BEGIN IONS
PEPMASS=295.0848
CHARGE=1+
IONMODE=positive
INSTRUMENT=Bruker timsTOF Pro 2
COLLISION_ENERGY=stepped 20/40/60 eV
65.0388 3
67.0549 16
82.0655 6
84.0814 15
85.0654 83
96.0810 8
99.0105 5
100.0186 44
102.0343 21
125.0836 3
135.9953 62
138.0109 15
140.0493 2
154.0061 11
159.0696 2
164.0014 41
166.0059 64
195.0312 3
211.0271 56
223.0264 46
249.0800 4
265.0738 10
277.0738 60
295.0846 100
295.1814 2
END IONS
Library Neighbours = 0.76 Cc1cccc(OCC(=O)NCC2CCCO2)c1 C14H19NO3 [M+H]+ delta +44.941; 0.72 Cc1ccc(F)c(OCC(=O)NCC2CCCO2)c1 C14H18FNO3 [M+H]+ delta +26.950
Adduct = [M+H]+
Candidate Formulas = C14H15ClN2O3 (+1.4 ppm), C10H16FN2O5P (-1.9 ppm), C8H16ClN6O2P (+4.9 ppm), C15H18O2S2 (+9.2 ppm); 50 CHNOPSFCl formulas within 10 ppm
Formula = C14H15ClN2O3
Fragments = 277.0738 C14H14ClN2O2+; 223.0264 C10H8ClN2O2+; 211.0271 C9H8ClN2O2+; 166.0059 C8H5ClNO+; 135.9953 C7H3ClN+; 102.0343 C7H4N+; 100.0186 C7H2N+; 85.0654 C5H9O+
Neutral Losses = H2O (water) to 277.0738
Groups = amide; nitrile; benzene ring; aryl chloride
Smiles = N#Cc1ccc(OCC(=O)NCC2CCCO2)cc1Cl
